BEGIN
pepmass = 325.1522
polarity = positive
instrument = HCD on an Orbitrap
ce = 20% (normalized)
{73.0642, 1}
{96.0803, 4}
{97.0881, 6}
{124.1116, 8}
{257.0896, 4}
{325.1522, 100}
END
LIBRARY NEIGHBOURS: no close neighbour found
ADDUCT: [M+H-H2O]+
NEUTRAL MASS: 342.1555
FORMULA: C17H21F3N2O2
PRECURSOR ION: C17H20F3N2O+
SMILES: CC1(O)CCCN(C2CCN(c3ccccc3C(F)(F)F)C2=O)C1
NAME: 3-(3-hydroxy-3-methylpiperidin-1-yl)-1-[2-(trifluoromethyl)phenyl]pyrrolidin-2-one
